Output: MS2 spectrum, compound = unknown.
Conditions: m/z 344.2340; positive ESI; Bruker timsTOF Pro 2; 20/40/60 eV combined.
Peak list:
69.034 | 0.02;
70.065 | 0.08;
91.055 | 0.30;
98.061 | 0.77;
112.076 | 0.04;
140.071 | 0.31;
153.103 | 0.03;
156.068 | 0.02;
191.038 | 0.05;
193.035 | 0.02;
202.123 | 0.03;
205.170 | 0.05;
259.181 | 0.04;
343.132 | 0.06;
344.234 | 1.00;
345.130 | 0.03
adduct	[M+H]+
formula	C20H29N3O2
smiles	CC1CN(Cc2ccccc2)CCCN1C(=O)CCN1CCCC1=O
